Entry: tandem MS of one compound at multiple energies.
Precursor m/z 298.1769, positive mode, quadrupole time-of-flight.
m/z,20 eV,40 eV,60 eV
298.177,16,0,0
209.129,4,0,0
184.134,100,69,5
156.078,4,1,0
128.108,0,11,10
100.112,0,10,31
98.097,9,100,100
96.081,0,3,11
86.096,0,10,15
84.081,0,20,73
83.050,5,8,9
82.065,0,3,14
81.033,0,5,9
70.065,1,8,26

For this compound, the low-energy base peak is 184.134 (C10H18NO2+) and the high-energy base peak is 98.097 (C6H12N+).
- Precursor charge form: [M+H]+
- What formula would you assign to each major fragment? 184.134 C10H18NO2+, 128.108 C7H14NO+, 100.112 C6H14N+, 98.097 C6H12N+, 96.081 C6H10N+, 86.096 C5H12N+, 84.081 C5H10N+, 82.065 C5H8N+
- Suggest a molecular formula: C14H23N3O4
- Report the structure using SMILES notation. COCc1nc(CN2CC(C)(C)OC3(CCOC3)C2)no1
